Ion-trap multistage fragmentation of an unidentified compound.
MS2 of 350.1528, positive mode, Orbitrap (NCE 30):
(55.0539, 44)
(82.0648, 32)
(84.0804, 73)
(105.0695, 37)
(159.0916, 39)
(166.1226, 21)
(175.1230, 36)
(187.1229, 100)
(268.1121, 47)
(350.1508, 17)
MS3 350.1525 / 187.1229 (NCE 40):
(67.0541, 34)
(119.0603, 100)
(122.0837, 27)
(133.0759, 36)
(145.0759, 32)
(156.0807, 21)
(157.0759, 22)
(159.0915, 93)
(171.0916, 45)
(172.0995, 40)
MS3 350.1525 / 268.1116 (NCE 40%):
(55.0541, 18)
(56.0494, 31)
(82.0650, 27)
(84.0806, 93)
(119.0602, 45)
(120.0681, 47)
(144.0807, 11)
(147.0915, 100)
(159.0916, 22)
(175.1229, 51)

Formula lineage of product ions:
C17H24N3O3S+, minus C5H9NO3S gives C12H15N2+
C17H24N3O3S+, minus C5H6O gives C12H18N3O2S+
Adduct: [M+H]+
Formula: C17H23N3O3S
Smiles: CN1c2ccccc2N(C2CCN(C(=O)C3CCC3)CC2)S1(=O)=O
